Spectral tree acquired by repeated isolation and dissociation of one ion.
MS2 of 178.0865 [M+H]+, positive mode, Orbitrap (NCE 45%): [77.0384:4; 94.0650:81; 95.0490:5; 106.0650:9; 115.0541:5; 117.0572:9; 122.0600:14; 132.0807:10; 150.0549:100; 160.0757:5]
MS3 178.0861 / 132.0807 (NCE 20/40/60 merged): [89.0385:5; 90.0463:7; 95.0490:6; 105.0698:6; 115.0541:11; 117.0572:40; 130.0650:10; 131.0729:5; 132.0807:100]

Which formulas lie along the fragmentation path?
C10H12NO2+, minus CH2O2 gives C9H10N+
1. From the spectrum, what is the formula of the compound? C10H11NO2
2. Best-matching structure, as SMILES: c1cc2c(c(C(=O)O)c1)CCCN2
